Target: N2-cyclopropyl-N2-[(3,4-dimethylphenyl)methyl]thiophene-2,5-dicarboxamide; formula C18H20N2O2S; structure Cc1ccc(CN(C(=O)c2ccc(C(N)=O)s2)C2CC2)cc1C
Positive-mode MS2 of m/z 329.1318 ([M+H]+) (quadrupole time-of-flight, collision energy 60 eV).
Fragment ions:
mz,intensity
77.0387,12
79.0533,4
91.0549,63
93.0702,6
103.0554,12
104.0624,15
117.0701,12
119.0865,100
